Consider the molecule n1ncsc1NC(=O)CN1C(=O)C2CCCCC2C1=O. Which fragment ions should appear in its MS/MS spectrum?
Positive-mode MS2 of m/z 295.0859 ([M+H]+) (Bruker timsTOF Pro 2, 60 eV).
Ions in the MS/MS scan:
67.055[0.25]; 77.039[0.19]; 79.054[0.56]; 81.070[1.00]; 91.055[0.07]; 93.067[0.06]; 93.071[0.14]; 95.049[0.28]; 95.053[0.05]; 95.073[0.04]; 95.086[0.32]; 102.012[0.31]; 102.016[0.09]; 109.066[0.07]; 110.060[0.09]; 110.097[0.13]
CCS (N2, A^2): 166.2
